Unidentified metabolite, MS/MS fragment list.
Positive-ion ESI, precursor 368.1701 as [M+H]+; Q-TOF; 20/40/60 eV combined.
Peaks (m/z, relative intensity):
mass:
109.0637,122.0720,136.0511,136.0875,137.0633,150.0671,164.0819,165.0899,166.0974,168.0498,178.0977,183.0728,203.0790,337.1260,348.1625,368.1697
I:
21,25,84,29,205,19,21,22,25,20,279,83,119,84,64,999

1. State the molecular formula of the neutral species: C17H20F3N5O
2. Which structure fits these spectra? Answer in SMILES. n12cc(C(F)(F)F)nc1CCC(CN(C)c1nccn(C3CC3)c1=O)C2
